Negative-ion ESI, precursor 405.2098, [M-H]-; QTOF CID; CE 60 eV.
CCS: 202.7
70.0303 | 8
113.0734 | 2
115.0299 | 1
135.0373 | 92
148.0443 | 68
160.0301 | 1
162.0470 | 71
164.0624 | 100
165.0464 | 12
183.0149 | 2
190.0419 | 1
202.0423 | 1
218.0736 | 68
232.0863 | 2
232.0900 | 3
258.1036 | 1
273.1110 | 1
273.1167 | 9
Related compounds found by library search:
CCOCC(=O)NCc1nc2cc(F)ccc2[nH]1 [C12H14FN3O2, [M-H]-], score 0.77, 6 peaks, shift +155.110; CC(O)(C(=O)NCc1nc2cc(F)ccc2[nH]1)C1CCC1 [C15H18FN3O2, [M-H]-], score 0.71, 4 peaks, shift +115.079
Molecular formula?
C24H27FN4O
Substructure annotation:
amide, tertiary amine, benzene ring, pyrrolidine, imidazole, aryl fluoride
Give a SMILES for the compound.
O=C(NCc1nc2cc(F)ccc2[nH]1)C1CCN(CC2CCCc3ccccc32)C1
